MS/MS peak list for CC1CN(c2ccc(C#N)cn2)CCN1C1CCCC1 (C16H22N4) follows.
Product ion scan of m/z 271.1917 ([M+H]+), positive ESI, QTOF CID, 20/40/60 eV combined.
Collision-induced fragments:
abundant (> 30 %): 146.0720 [C8H8N3+] 186.1034 [C11H12N3+] 271.1922 [C16H23N4+]
less abundant (5–30 %): 103.0297 [C6H3N2+] 160.0876 [C9H10N3+] 188.1191 [C11H14N3+] 203.1301 [C11H15N4+]
